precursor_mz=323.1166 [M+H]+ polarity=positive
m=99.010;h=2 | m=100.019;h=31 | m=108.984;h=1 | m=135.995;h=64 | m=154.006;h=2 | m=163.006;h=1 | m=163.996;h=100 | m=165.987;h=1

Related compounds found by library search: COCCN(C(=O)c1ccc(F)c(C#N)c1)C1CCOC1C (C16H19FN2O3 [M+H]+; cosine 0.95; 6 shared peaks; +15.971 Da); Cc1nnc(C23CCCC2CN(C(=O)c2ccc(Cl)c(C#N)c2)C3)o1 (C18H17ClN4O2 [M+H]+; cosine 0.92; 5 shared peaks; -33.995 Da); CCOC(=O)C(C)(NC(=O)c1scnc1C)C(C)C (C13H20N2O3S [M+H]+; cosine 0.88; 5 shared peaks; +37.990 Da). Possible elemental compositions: C13H22O7S (+2.2 ppm), C16H19ClN2O3 (+2.8 ppm), C14H15FN4O4 (+4.9 ppm), C12H15FN8S (-9.7 ppm); 62 CHNOPSFCl formulas within 10 ppm. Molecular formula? C16H19ClN2O3. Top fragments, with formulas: 135.995 C7H3ClN+, 100.019 C7H2N+. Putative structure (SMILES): CC(C)OCC1CN(C(=O)c2cc(C#N)ccc2Cl)CCO1. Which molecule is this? 4-chloro-3-{2-[(propan-2-yloxy)methyl]morpholine-4-carbonyl}benzonitrile. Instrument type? Bruker timsTOF Pro 2. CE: 60 eV.
